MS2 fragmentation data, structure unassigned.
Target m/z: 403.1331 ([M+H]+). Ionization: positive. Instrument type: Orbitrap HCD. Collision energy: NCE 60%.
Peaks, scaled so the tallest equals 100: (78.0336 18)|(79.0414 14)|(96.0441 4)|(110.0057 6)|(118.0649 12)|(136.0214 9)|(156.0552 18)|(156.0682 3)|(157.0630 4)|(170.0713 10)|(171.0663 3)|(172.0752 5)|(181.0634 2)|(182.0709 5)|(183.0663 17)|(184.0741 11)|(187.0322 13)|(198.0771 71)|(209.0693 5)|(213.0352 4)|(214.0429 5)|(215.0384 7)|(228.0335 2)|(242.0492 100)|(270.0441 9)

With [M+H]+ as the ion type, we get M = 403.1331 - 1.0073 = 402.1258.
At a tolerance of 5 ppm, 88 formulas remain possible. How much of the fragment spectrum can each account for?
C17H23FN2O6S -0.7 ppm, 87%
C21H18N6OS -1.1 ppm, 100%
C15H17F3N6O4 -1.3 ppm, 95%
C18H16F2N6O3 +1.6 ppm, 90%
m/z 136.0214 -> C7H6NS+ (from C21H18N6OS); no match within C15H17F3N6O4.
Best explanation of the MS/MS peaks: C21H18N6OS (-1.1 ppm, RDBE 16).
Interpretation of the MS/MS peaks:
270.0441 C12H8N5OS+, loss of C9H11N
242.0492 C11H8N5S+, loss of C10H11NO
198.0771 C10H8N5+, loss of C11H11NOS
136.0214 C7H6NS+, loss of C14H13N5O
118.0649 C8H8N+, loss of C13H11N5OS
79.0414 C5H5N+, loss of C16H14N5OS
78.0336 C5H4N+, loss of C16H15N5OS
Portions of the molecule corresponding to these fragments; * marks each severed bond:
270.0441 *C(=O)CSc1nnc2ccc(-c3cccnc3)nn12
242.0492 *CSc1nnc2ccc(-c3cccnc3)nn12
198.0771 *c1nnc2ccc(-c3cccnc3)nn12
79.0414 *c1cccnc1
It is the C21H18N6OS compound drawn as O=C(CSc1nnc2ccc(-c3cccnc3)nn12)N1CCCc2ccccc21.
